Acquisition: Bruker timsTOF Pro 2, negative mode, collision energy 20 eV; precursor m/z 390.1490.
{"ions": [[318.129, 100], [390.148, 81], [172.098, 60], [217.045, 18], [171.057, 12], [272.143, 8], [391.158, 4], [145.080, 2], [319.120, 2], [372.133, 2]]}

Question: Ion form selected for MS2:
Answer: [M-H]-
Question: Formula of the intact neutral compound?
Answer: C19H25N3O4S
Question: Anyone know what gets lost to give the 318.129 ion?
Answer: C3H4O2
Question: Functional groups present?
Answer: carboxylic acid, amide, thioether, benzene ring, imidazole
Question: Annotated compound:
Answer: 3-(2-{2-[(methylsulfanyl)methyl]-1H-1,3-benzodiazol-1-yl}-N-(oxan-4-yl)acetamido)propanoic acid
Question: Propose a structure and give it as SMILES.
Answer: CSCc1nc2ccccc2n1CC(=O)N(CCC(=O)O)C1CCOCC1
